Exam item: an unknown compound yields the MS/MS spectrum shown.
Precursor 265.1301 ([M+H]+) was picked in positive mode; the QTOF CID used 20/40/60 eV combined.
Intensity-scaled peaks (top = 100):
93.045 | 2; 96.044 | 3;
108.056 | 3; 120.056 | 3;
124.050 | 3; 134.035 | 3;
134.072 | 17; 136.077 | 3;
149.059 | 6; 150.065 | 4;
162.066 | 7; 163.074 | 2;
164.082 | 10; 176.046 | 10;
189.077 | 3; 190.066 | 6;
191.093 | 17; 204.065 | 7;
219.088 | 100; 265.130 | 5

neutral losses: C3H6O2 (C3H6O2 (methyl acetate or propionic acid)) to 191.093
formula: C12H16N4O3
smiles: Cc1noc(C2C(C)OCCN2Cc2ccon2)n1
